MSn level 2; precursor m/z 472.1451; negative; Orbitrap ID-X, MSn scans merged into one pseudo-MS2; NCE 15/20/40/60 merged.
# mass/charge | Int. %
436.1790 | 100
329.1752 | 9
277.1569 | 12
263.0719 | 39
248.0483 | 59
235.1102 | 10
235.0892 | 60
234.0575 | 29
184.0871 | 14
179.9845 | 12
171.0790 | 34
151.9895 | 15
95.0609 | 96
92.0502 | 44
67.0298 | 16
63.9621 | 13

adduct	[M+Cl]-
neutral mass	437.1773
candidate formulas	C14H31NO14 (+2.8 ppm), C24H27N3O3S (-3.7 ppm), C15H29FN7O3PS (-3.9 ppm), C16H29Cl2F4N5 (+4.8 ppm); 88 CHNOPSFCl formulas within 5 ppm
formula	C24H27N3O3S
fragments	95.0609 C5H7N2-; 92.0502 C6H6N-
groups	amide, lactam, thioether, benzene ring
smiles	Cc1cccc(C)c1NC(=O)CC1SC(=Nc2ccccc2)N(CC2CCCO2)C1=O
